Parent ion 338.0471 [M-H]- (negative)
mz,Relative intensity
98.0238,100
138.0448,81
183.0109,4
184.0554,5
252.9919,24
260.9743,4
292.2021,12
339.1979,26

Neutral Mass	339.0541
Formula	C15H15Cl2N3O2
Groups	urea, benzene ring, aryl chloride
Smiles	C(=O)(Nc1c(C)noc1C)N1CCc2c(ccc(Cl)c2Cl)C1
Instrument	Bruker timsTOF Pro 2
Collision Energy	40 eV
Ccs	199.2
